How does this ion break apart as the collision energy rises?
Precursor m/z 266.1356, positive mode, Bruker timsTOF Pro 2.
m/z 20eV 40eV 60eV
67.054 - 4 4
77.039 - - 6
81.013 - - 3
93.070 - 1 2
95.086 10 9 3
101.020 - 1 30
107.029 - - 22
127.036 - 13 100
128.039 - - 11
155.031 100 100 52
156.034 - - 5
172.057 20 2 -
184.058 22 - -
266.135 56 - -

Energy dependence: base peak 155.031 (C8H5F2O+) at low CE -> 127.036 (C7H5F2+) at high CE.
Adduct	[M+H-H2O]+
Formula	C15H19F2NO2
Smiles	Cc1cc(C(=O)NCC2CCCC(O)C2)c(F)cc1F
